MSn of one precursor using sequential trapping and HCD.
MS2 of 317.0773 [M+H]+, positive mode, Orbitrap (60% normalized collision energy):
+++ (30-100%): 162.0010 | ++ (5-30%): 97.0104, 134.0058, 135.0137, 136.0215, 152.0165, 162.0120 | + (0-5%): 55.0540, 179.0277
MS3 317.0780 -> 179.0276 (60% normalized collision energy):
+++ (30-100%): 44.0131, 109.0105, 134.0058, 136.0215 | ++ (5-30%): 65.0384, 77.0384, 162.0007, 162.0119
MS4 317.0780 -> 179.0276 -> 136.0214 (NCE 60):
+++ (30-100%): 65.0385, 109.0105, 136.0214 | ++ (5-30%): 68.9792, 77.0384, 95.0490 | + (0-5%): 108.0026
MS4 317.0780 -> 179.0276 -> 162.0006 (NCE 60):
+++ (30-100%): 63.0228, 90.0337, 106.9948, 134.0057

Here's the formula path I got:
C16H17N2OS2+ -(C8H10S)-> C8H7N2OS+ -(CHNO)-> C7H6NS+
C16H17N2OS2+ -(C8H10S)-> C8H7N2OS+ -(H3N)-> C8H4NOS+
{"formula": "C16H16N2OS2", "smiles": "CC(C)(CNC(=O)c1ccc2ncsc2c1)c1ccsc1"}
